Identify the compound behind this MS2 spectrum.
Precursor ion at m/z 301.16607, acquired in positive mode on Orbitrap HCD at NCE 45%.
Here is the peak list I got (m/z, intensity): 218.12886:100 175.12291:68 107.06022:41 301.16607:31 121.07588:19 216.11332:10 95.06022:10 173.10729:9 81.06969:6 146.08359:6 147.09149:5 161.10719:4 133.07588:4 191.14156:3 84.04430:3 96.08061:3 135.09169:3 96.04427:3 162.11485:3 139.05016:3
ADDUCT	[M+H]+
FORMULA	C16H20N4O2
SMILES	Cc1cc(C(=O)NCC2CCN(c3ccccn3)CC2)no1
